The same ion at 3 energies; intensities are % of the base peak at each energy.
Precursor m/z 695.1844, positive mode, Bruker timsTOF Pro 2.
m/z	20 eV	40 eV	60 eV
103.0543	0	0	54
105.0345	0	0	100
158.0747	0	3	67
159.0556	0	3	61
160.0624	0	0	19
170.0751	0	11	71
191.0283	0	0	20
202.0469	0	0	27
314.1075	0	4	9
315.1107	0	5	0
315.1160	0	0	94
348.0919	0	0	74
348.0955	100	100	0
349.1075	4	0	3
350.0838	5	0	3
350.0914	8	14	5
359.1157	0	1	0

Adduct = [2M+H]+
Formula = C15H17N5OS2
Smiles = CC(C)CNc1nnc(SCc2nnc(-c3ccccc3)o2)s1
